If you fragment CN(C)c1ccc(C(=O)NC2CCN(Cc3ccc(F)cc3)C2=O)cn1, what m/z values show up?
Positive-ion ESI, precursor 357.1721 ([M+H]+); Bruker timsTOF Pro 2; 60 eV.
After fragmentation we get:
**intense** 94.065, 149.072
**moderate** 79.042, 106.053 [C6H6N2+], 109.045 [C7H6F+], 121.076 [C7H9N2+], 122.084 [C7H10N2+]
Collision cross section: 197.7
